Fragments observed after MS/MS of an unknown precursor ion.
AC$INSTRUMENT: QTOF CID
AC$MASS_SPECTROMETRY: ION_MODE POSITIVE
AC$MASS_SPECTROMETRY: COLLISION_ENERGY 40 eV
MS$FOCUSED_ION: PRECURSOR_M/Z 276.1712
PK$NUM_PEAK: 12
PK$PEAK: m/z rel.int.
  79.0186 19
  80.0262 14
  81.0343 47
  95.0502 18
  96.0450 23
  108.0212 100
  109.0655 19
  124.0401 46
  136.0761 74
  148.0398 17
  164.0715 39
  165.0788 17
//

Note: [M+H]+ assumed; M = 276.1712 - 1.0073 = 275.1639 Da.
Accurate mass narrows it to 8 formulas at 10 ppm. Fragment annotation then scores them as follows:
C15H21N3O2 +2.0 ppm, 100%
C12H22FN3O3 -2.2 ppm, 51%
C13H26NO3P -4.0 ppm, 51%
Scoring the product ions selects C15H21N3O2 (mass error +2.0 ppm, RDBE 7).
Fragment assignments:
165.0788 C9H11NO2+, loss of C6H11N2
164.0715 C9H10NO2+, loss of C6H12N2
136.0761 C8H10NO+, loss of C7H12N2O
124.0401 C6H6NO2+, loss of C9H16N2
96.0450 C5H6NO+, loss of C10H16N2O
81.0343 C5H5O+, loss of C10H17N3O
79.0186 C5H3O+, loss of C10H19N3O
Possible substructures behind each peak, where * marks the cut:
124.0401 *Cc1ccc(C(=O)N*)o1
96.0450 *CC(CC)NC(*)=O
81.0343 *Cc1ccc(*)o1
79.0186 *Cc1ccc(*)o1
The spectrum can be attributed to N-(1-cyanobutan-2-yl)-5-[(pyrrolidin-1-yl)methyl]furan-2-carboxamide, C15H21N3O2, CCC(CC#N)NC(=O)c1ccc(CN2CCCC2)o1.
